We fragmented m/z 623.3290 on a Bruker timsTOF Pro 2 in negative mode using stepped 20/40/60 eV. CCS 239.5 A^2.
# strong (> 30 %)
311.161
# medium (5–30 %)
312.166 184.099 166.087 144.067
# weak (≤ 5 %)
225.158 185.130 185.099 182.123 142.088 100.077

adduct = [2M-H]-
neutral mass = 312.1685
precursor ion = C30H47N4O10-
fragments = 311.161 C15H23N2O5-, 184.099 C9H14NO3-, 166.087 C9H12NO2-, 144.067 C6H10NO3-, 142.088 C7H12NO2-
formula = C15H24N2O5
rdbe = 5
groups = carboxylic acid, amide, morpholine
smiles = CC(=O)NC(C(=O)N1CCOC(CC(=O)O)C1)C1CCCC1
name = 2-[4-(2-cyclopentyl-2-acetamidoacetyl)morpholin-2-yl]acetic acid
